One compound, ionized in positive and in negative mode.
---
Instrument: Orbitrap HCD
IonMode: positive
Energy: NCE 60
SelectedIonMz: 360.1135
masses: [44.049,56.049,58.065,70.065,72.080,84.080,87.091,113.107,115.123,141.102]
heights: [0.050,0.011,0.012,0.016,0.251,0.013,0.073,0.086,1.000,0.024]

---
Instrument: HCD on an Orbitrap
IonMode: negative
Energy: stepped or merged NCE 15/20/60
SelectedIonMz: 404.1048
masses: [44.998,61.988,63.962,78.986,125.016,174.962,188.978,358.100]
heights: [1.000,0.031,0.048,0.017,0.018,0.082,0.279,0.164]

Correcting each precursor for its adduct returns 359.1062 from 360.1135 as [M+H]+, 359.1066 from 404.1048 as [M+HCOO]-.
Anyone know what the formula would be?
C15H22ClN3O3S
Fragment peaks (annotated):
from the [M+HCOO]- precursor, 358.100 C15H21ClN3O3S-; 188.978 C7H6ClO2S-; 174.962 C6H4ClO2S-; 63.962 O2S-
Structure, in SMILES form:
CCN1CCN(C(=O)NCCS(=O)(=O)c2ccc(Cl)cc2)CC1
